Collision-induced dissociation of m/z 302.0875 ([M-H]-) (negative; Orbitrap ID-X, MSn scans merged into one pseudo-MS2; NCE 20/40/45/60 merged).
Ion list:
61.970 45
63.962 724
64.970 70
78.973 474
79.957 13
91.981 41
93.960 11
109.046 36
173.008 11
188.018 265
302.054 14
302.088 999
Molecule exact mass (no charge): 303.0941. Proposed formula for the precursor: C13H17FNO4S-. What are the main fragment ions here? 188.018 C7H7FNO2S-; 78.973 HNO2S-; 63.962 O2S-. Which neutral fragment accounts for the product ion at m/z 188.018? C6H10O2. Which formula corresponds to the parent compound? C13H18FNO4S. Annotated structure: O=S(=O)(Cc1cccc(F)c1)NCC1(O)CCOCC1.
